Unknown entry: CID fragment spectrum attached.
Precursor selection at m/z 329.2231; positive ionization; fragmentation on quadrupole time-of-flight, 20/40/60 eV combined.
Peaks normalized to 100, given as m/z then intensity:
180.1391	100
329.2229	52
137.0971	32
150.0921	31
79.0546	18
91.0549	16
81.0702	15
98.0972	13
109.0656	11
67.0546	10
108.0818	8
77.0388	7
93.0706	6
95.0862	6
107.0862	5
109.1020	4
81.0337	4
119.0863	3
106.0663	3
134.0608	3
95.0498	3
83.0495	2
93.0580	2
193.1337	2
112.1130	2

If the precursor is [M+H]+, then M = 329.2231 - 1.0073 = 328.2158 Da.
The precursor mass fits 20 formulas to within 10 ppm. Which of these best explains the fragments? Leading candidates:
C17H29FN2O3 -1.2 ppm, 99%
C20H28N2O2 +2.3 ppm, 100%
C15H29ClN6 +4.9 ppm, 83%
C13H25FN8O +7.0 ppm, 100%
C17H32N2O2S -8.0 ppm, 99%
Rather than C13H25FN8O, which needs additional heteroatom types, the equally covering C20H28N2O2 is selected (+2.3 ppm, RDBE 8).
Main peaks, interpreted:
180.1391 C11H18NO+, loss of C9H11NO
150.0921 C9H12NO+, loss of C11H17NO
137.0971 C9H13O+, loss of C11H16N2O
109.0656 C7H9O+, loss of C13H20N2O
98.0972 C6H12N+, loss of C14H17NO2
91.0549 C7H7+, loss of C13H22N2O2
81.0702 C6H9+, loss of C14H20N2O2
79.0546 C6H7+, loss of C14H22N2O2
67.0546 C5H7+, loss of C15H22N2O2
Which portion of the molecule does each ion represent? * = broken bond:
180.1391 *C(C)NC1C2CCOC2C12CCC2
137.0971 *C1C2CCOC2C12CCC2
79.0546 *c1ccccc1
Final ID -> C1CC2(C1)C(NC(C)CC(=O)N(C)c1ccccc1)C1CCOC12 | C20H28N2O2
